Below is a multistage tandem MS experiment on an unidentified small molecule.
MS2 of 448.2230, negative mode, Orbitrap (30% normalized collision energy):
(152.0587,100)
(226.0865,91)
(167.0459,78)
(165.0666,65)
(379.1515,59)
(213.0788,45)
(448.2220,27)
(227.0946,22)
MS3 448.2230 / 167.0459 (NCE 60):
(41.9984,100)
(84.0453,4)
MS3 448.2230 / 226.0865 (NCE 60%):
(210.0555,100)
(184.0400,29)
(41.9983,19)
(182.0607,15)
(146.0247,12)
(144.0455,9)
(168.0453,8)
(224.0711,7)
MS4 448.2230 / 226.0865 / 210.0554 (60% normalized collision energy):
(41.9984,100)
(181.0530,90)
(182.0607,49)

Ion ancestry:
C26H30N3O4-, minus C12H18N2O2 gives C14H12NO2-, minus CH4 gives C13H8NO2-
1. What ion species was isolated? [M-H]-
2. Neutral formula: C26H31N3O4
3. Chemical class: Organoheterocyclic compounds > Benzopyrans > 1-benzopyrans
4. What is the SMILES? C=CC(C)(C)C1(CC2NC(=O)C3CCCN3C2=O)C(=O)Nc2cc3c(cc21)C=CC(C)(C)O3
5. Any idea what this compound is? Asperversiamide H
6. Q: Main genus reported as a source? Aspergillus
